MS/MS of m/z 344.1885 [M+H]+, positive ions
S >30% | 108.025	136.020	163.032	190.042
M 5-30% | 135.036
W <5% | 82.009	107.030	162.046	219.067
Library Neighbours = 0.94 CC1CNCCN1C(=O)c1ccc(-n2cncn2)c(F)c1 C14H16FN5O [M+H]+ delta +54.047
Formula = C18H22FN5O
Fragments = 190.042 C9H5FN3O+, 136.020 C7H3FNO+, 108.025 C6H3FN+
Smiles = O=C(c1ccc(-n2cncn2)c(F)c1)N1CCC2(CCNCC2)CC1
Name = 3-[3-fluoro-4-(1H-1,2,4-triazol-1-yl)benzoyl]-3,9-diazaspiro[5.5]undecane
Instrument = Bruker timsTOF Pro 2
Collision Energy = 60 eV
Ccs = 219.6
